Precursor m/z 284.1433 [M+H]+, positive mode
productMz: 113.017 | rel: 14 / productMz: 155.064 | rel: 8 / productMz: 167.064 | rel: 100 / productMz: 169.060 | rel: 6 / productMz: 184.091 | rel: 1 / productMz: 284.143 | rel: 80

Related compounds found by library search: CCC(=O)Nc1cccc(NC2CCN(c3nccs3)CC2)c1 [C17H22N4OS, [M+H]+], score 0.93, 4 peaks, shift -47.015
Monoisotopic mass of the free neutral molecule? 283.1354
Determine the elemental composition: C13H21N3O2S
Molecular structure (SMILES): OCC1(NC2CCN(c3nccs3)CC2)CCOC1
MS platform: Bruker timsTOF Pro 2
Collision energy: 20 eV
CCS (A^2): 161.0
